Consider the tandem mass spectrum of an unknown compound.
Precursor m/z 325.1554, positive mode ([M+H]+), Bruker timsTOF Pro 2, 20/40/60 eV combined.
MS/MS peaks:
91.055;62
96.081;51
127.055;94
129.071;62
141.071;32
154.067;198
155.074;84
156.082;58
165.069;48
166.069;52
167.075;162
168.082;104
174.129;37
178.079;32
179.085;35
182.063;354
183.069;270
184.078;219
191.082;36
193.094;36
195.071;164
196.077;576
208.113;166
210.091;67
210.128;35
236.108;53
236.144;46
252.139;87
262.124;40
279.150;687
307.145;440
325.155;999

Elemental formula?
C19H20N2O3
What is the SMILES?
O=C(O)c1ccc(C(=O)N2CCCC2CCc2ccccc2)cn1
